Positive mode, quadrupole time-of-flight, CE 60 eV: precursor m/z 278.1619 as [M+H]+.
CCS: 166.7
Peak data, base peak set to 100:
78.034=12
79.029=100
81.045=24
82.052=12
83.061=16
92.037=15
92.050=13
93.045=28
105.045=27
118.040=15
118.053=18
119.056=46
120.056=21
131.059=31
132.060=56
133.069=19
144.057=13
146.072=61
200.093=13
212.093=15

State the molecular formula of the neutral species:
C13H19N5O2
Structure, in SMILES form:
COCC(C)(O)CNc1ccc(-n2ccc(C)n2)nn1
